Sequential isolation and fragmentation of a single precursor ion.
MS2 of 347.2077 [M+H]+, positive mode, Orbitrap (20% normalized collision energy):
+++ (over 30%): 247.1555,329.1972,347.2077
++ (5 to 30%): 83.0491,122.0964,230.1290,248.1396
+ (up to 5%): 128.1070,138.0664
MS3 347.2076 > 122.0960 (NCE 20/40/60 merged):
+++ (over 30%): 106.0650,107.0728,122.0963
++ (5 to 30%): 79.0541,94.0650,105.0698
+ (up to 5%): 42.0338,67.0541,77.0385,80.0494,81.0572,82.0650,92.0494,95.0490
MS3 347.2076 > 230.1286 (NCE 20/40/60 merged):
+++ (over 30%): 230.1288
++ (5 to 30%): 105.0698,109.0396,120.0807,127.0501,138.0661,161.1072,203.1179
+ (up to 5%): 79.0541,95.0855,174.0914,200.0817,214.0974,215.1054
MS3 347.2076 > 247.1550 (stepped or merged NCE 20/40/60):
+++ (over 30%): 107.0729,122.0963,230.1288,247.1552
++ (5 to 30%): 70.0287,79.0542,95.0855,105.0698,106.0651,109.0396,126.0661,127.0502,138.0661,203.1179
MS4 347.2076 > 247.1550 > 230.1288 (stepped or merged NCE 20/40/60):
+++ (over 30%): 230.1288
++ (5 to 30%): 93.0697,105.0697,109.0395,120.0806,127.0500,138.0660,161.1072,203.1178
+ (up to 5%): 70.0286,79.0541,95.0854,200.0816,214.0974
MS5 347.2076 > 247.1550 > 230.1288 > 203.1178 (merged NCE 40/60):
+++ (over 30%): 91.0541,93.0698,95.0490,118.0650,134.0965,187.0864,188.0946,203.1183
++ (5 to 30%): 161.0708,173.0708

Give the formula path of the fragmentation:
C18H27N4O3+ -(C10H15N3O3)-> C8H12N+
C18H27N4O3+ -(C5H11NO2)-> C13H16N3O+
C18H27N4O3+ -(C5H8O2)-> C13H19N4O+ -(H3N)-> C13H16N3O+ -(CHN)-> C12H15N2O+
{"formula": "C18H26N4O3", "smiles": "C1(C(=O)NC23CC(CNc4nccc(OC)n4)(C2)OC3(C)C)CC1C"}
